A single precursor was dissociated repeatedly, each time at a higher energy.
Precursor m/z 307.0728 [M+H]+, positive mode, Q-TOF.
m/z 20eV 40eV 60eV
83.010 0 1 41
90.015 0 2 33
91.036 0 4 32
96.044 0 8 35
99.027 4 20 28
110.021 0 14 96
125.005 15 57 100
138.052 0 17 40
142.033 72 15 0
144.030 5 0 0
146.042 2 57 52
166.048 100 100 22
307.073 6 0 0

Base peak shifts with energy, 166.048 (C6H7F3NO+) first, then 125.005 (C6H5OS+) at the top of the ramp.
- Write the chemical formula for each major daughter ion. 166.048 C6H7F3NO+, 146.042 C6H6F2NO+, 138.052 C5H7F3N+, 125.005 C6H5OS+, 110.021 C3H3F3N+, 99.027 C5H7S+, 96.044 C5H6NO+, 90.015 C3H2F2N+
- From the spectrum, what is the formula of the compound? C12H13F3N2O2S
- Annotation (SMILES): Cc1ccc(C(=O)NC2CC(=O)N(CC(F)(F)F)C2)s1
